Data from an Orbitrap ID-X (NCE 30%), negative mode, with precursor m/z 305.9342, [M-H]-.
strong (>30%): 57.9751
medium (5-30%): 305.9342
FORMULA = C11H6BrN3OS
SMILES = N#Cc1c(-c2ccc(Br)cc2)[nH]c(=S)[nH]c1=O
